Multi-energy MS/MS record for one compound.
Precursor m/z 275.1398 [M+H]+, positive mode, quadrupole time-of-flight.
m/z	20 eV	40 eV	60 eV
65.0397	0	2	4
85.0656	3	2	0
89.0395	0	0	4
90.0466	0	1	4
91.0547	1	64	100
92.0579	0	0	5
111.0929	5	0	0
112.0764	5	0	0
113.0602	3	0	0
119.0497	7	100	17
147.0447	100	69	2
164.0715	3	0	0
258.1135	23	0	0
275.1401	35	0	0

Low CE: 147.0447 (C9H7O2+) most intense. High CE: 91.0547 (C7H7+) most intense.
1. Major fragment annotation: 258.1135 C15H16NO3+, 147.0447 C9H7O2+, 119.0497 C8H7O+, 91.0547 C7H7+
2. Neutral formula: C15H18N2O3
3. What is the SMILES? CC1NC(=O)CCC1NC(=O)c1ccc2c(c1)COC2
